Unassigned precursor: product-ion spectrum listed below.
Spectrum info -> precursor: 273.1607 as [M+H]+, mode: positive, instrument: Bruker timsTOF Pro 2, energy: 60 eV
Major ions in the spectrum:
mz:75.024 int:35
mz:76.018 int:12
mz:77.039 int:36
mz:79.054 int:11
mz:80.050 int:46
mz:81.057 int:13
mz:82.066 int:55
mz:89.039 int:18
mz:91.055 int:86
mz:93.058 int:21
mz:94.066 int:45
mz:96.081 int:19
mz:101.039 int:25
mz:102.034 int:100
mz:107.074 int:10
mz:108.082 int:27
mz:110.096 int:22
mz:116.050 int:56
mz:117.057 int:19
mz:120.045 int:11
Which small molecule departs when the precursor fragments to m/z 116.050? C8H15NO2. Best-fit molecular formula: C16H20N2O2. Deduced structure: N#Cc1ccc(OCCNC2CCOC2C2CC2)cc1.
